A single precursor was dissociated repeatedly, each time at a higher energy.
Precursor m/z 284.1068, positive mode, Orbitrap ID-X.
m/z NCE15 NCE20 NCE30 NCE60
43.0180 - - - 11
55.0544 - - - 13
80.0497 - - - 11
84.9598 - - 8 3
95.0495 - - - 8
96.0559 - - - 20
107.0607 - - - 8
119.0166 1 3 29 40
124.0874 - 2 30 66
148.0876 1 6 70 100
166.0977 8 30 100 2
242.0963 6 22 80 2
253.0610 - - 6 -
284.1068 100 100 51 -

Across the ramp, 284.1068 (C12H18N3O3S+) is the base peak at the low end and 148.0876 (C8H10N3+) at the high end.
Q: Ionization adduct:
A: [M+H]+
Q: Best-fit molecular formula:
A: C12H17N3O3S
Q: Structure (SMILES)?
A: CC(=O)Nc1cc(C2CC2)nn1C1CCS(=O)(=O)C1
